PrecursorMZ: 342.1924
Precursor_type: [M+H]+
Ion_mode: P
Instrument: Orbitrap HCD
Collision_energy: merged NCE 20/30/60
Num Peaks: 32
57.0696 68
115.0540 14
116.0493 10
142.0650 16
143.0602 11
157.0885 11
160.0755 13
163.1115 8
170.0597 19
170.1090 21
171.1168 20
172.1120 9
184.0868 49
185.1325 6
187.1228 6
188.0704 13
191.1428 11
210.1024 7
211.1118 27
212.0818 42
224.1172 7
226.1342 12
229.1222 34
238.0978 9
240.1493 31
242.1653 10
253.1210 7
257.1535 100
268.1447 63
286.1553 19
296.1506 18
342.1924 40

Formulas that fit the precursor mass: C18H23N5O2 (-0.2 ppm), C14H28FNO7 (+0.4 ppm), C10H25ClFN9O (-1.0 ppm); 16 CHNOPSFCl formulas within 5 ppm. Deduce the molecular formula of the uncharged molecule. C18H23N5O2. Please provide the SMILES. CCOC(=O)C1=C(C)Nc2nnnn2C1c1ccc(C(C)(C)C)cc1.
